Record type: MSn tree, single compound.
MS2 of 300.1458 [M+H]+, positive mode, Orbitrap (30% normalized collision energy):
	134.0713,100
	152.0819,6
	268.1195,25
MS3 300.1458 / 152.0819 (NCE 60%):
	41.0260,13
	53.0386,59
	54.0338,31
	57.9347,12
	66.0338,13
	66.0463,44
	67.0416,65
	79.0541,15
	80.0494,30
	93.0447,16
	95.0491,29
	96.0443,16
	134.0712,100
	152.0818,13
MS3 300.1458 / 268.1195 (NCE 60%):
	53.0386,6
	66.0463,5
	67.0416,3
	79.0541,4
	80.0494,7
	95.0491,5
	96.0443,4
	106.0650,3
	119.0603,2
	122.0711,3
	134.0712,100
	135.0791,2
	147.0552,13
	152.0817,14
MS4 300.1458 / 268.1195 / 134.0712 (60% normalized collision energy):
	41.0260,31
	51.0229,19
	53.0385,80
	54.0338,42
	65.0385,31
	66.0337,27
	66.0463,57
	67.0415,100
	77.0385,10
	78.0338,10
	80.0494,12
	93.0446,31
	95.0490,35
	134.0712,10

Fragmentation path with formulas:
C15H18N5O2+, minus C8H8N2O gives C7H10N3O+
C15H18N5O2+, minus CH4O gives C14H14N5O+, minus C7H6N2O gives C7H8N3+
What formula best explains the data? C15H17N5O2. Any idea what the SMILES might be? COCc1nc2n(n1)CC(Nc1nc3ccccc3o1)CC2.
